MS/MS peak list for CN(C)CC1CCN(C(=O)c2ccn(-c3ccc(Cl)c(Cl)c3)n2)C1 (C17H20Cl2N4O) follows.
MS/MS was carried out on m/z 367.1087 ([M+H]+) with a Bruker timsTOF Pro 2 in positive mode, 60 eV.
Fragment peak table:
114.0346: 35 / 141.0460: 29 / 144.9612: 42 / 147.9960: 39 / 149.0030: 59 / 175.0064: 62 / 176.0147: 999 / 183.9721: 60 / 204.0091: 43 / 238.9784: 792
CCS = 187.9
